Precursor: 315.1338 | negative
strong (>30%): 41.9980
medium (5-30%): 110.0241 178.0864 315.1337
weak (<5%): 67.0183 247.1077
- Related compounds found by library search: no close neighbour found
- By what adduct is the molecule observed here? [M-H]-
- Assigned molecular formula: C17H20N2O4
- Identify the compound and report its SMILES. C(CC)Oc1cccc(C(=O)NCCNC(=O)c2ccco2)c1
- Instrument: Orbitrap ID-X
- Collision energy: 30% (normalized)
